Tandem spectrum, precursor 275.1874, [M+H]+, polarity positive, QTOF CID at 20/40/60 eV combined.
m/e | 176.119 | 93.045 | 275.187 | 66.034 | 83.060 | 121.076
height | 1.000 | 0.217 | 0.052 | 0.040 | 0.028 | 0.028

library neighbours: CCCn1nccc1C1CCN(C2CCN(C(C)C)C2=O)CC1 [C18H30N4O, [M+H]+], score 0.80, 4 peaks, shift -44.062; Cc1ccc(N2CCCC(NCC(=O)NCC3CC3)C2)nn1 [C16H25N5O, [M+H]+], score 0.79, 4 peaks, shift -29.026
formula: C15H22N4O
precursor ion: C15H23N4O+
smiles: O=C(NCC1CC1)C1(NCc2cncnc2)CCCC1
